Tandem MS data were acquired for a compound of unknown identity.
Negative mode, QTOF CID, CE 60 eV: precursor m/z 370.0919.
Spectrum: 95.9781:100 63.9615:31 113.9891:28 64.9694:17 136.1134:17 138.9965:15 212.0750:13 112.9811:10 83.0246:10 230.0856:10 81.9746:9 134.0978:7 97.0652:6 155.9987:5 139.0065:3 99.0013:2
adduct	[M-H]-
formula	C15H21N3O4S2
smiles	CC(=O)Nc1ncc(S(=O)(=O)NC2C3CCOC3C23CCCC3)s1
